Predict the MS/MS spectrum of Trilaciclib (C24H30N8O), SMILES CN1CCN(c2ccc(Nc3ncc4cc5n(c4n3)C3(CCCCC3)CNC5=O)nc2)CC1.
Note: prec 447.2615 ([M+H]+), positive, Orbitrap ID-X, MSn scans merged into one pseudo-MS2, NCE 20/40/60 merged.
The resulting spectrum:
42.0338 7
56.0494 2
58.0650 8
70.0650 21
97.0758 14
148.0867 3
176.1181 3
194.1286 2
195.0663 6
203.1289 3
224.0930 2
251.1038 4
279.0989 3
281.1509 6
308.1617 75
323.1486 17
336.1564 29
447.2610 100
